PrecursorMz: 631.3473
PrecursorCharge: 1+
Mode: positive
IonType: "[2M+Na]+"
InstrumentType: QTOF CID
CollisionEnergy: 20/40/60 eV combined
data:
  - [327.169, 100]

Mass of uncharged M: 304.1787
Empirical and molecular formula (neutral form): C17H24N2O3
